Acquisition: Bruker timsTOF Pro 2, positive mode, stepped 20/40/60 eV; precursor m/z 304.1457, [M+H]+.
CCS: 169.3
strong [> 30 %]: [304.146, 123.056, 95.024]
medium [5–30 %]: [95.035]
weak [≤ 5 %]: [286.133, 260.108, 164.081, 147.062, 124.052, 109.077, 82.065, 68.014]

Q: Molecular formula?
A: C16H18FN3O2
Q: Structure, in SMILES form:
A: CCn1cc(C(=O)N2CC(O)CC2c2cccc(F)c2)cn1
